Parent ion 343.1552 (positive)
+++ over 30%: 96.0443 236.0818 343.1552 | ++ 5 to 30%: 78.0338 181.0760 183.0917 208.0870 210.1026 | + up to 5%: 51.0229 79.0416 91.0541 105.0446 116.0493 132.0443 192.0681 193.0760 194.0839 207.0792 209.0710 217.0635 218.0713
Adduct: [M+H]+
Formula: C21H18N4O
Fragments: 236.0818 C14H10N3O+, 210.1026 C13H12N3+, 208.0870 C13H10N3+, 194.0839 C13H10N2+, 91.0541 C7H7+
Smiles: O=C(NCc1ccccc1)Nc1c(-c2ccccc2)nc2ccccn12
Name: 1-BENZYL-3-{2-PHENYLIMIDAZO[1,2-A]PYRIDIN-3-YL}UREA
Instrument: Orbitrap ID-X, MSn scans merged into one pseudo-MS2
Collision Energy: NCE 20/30/40/60 merged
